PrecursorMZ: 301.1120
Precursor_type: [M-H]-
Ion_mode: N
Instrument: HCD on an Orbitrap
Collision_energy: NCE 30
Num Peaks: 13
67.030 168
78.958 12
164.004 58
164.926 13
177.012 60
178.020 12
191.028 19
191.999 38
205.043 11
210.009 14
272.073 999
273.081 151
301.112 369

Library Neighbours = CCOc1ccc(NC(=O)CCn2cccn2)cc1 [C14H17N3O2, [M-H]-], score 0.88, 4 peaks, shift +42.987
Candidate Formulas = C12H24F2O2S2 (+2.3 ppm), C15H18N4OS (-2.8 ppm), C7H17ClF2N8O (+3.6 ppm), C7H20ClFN8S (-3.8 ppm), C10H21F2N2O4P (-4.7 ppm); 20 CHNOPSFCl formulas within 5 ppm
Formula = C15H18N4OS
Fragments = 273.081 C13H13N4OS-; 272.073 C13H12N4OS-; 177.012 C8H5N2OS-; 164.004 C7H4N2OS-; 67.030 C3H3N2-
Neutral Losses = C2H4 (ethylene) to 273.081
Smiles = CCOc1cccc2sc(NCCCn3ccnc3)nc12
